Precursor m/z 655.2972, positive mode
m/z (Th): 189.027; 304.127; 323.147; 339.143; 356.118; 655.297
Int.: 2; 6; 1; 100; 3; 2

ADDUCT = [2M+Na]+
FORMULA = C16H20N4O3
FRAGMENTS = 339.143 C16H20N4NaO3+
RDBE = 9
SMILES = COC1CC(c2ncn[nH]2)N(C(=O)CCOc2ccccc2)C1
INSTRUMENT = Bruker timsTOF Pro 2
COLLISION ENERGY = stepped 20/40/60 eV
CCS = 246.5
